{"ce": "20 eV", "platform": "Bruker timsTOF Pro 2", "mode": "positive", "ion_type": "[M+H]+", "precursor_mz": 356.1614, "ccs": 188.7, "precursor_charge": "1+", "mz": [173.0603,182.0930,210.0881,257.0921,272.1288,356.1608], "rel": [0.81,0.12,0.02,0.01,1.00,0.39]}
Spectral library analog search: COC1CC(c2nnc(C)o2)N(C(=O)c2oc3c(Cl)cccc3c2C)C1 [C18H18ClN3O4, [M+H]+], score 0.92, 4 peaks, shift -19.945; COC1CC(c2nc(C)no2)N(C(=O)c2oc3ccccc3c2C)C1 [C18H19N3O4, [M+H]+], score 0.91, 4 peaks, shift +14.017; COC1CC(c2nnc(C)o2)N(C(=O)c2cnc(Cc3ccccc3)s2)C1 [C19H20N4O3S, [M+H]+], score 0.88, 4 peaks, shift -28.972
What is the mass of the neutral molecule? 355.1532
Formula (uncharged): C19H21N3O4
Main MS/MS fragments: 272.1288 C16H18NO3+, 182.0930 C8H12N3O2+, 173.0603 C11H9O2+
Any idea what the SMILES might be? COC1CC(c2nnc(C)o2)N(C(=O)c2cc3cc(C)c(C)cc3o2)C1
